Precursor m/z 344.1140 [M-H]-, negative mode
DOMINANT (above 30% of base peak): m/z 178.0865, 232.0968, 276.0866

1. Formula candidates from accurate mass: C18H19NO6 (+0.1 ppm), C13H26Cl2FN3S (+1.2 ppm), C16H19ClF3N3 (-2.0 ppm); 34 CHNOPSFCl formulas within 5 ppm
2. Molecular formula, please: C18H19NO6
3. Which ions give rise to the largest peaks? 276.0866 C14H14NO5-
4. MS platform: Orbitrap ID-X
5. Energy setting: 20% (normalized)
